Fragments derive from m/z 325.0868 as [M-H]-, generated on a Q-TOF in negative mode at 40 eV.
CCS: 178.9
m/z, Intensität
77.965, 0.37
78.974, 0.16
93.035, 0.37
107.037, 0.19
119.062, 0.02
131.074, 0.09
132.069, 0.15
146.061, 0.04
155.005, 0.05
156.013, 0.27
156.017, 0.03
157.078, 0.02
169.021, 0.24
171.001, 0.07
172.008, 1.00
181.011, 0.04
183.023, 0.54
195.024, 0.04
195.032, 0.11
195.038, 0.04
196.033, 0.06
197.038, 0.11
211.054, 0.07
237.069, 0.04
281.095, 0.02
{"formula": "C14H18N2O5S", "fragments": "183.023 C7H7N2O2S-; 172.008 C6H6NO3S-; 156.013 C6H6NO2S-; 93.035 C6H5O-; 77.965 NO2S-", "rdbe": "7", "smiles": "NS(=O)(=O)c1ccc(N2CCOC(C3CC3)C2)c(C(=O)O)c1"}
